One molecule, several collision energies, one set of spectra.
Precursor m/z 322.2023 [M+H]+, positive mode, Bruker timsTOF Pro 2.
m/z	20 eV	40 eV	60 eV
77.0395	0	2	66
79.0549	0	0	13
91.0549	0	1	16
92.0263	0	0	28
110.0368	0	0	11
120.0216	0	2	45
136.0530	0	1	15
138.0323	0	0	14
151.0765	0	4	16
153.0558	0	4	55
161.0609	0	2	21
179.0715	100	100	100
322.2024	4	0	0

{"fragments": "179.0715 C10H11O3+, 161.0609 C10H9O2+, 153.0558 C8H9O3+, 151.0765 C9H11O2+, 136.0530 C8H8O2+, 120.0216 C7H4O2+, 110.0368 C6H6O2+, 92.0263 C6H4O+", "formula": "C18H27NO4", "smiles": "COc1cc(CN(CCO)C2CCCCC2)cc2c1OCCO2"}
